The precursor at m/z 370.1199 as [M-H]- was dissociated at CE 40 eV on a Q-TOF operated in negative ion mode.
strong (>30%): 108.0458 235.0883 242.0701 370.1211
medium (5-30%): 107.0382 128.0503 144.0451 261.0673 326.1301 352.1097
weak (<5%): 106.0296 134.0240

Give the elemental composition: C22H17N3O3. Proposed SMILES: Cc1ccc(C(=O)Nc2ccc(Oc3ccnc4ccccc34)cc2)c(=O)[nH]1. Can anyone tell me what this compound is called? 6-methyl-2-oxo-N-[4-(quinolin-4-yloxy)phenyl]-1,2-dihydropyridine-3-carboxamide.
